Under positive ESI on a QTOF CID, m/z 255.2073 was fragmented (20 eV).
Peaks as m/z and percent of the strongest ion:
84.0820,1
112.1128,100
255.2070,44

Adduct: [M+H]+
Formula: C14H26N2O2
Fragments: 112.1128 C7H14N+
Rdbe: 3
Name: 1-ethyl-N-[(1s,3s)-3-ethoxycyclobutyl]piperidine-2-carboxamide
Smiles: CCOC1CC(NC(=O)C2CCCCN2CC)C1
